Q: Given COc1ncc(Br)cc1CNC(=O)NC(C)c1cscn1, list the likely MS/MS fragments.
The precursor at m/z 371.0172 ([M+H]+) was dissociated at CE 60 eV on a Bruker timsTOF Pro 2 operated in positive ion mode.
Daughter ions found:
| m/z | rel. int. |
|---|---|
| 85.0110 | 20 |
| 90.0338 | 4 |
| 91.0422 | 4 |
| 112.0221 | 100 |
| 169.9598 | 7 |
